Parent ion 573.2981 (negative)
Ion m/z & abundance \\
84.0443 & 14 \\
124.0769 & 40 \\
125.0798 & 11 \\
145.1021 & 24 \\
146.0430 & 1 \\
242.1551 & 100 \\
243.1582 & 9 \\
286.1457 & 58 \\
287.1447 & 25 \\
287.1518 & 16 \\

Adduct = [2M-H]-
Neutral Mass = 287.1521
Formula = C17H21NO3
Precursor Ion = C34H41N2O6-
Groups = carboxylic acid; amide; benzene ring; pyrrolidine
Smiles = Cc1ccccc1C1CC(C)N(C(=O)C2(C(=O)O)CC2)C1
Name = 1-[2-methyl-4-(2-methylphenyl)pyrrolidine-1-carbonyl]cyclopropane-1-carboxylic acid
Instrument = Bruker timsTOF Pro 2
Collision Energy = 40 eV
Ccs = 231.1
